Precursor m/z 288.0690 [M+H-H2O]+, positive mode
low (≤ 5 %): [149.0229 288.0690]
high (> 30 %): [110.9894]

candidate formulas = C15H15NO4S (+0.4 ppm), C18H12ClN3 (+1.0 ppm), C16H11N5S (-4.0 ppm); 28 CHNOPSFCl formulas within 5 ppm
formula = C15H15NO4S
fragments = 110.9894 C5H3OS+
rdbe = 9
smiles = OC(C)(CNC(=O)c1cccs1)c1ccc2c(c1)OCO2
instrument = Orbitrap ID-X
collision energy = NCE 30%
